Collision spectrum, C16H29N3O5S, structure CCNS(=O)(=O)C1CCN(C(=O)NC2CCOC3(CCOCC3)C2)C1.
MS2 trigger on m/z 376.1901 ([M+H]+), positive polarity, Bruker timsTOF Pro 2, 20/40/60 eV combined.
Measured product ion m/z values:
idx m/z intensidad asignación
1 222.0912 100
2 141.1025 43 C7H13N2O+
3 205.0644 42 C7H13N2O3S+
4 376.1907 29 C16H30N3O5S+
5 98.0967 24 C6H12N+
6 179.0851 21 C6H15N2O2S+
7 278.1168 19 C10H20N3O4S+
8 70.0655 15 C4H8N+
9 81.0701 14 C6H9+
10 107.0857 11 C8H11+
11 125.0964 10 C8H13O+
12 91.0544 9 C7H7+
CCS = 185.9
